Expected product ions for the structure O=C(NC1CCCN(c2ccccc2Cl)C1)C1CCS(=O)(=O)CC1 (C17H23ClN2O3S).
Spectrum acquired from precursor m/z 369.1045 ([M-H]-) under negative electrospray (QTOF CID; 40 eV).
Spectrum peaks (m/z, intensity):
High, >30%: 277.1100 [C15H18ClN2O-] / 305.1426 [C17H22ClN2O-]. Mid, 5-30%: 63.9633 [O2S-] / 112.0766 [C6H10NO-] / 126.0108 [C6H5ClN-] / 209.0846 [C11H14ClN2-] / 369.1076 [C17H22ClN2O3S-]. Low, <5%: 64.9706 [HO2S-] / 178.1234 [C11H16NO-] / 301.1074 / 303.1266 [C17H20ClN2O-] / 333.0851.
Collision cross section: 189.5
